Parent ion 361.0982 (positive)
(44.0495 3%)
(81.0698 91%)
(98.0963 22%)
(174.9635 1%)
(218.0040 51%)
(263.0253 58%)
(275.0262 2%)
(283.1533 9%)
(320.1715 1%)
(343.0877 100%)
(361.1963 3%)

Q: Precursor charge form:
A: [M+H]+
Q: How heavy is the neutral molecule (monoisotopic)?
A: 360.0911
Q: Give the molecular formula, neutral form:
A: C15H21ClN2O4S
Q: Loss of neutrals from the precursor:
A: H2O (water) to 343.0877
Q: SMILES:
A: CC(NS(=O)(=O)c1ccc(Cl)cc1)C(=O)NCC1(O)CCCC1
Q: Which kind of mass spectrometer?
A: Orbitrap ID-X
Q: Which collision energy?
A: NCE 15%
